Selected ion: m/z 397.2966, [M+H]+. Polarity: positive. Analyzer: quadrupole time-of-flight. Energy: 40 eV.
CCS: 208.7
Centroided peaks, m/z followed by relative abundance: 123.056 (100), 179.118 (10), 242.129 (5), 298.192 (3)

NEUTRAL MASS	396.2889
FORMULA	C24H36N4O
RDBE	9
GROUPS	amide, tertiary amine, benzene ring, piperidine, pyrazole
SMILES	c1(C)c(C(=O)NCC(c2ccccc2)N2CCC(C)CC2)c(C)nn1C(C)(C)C
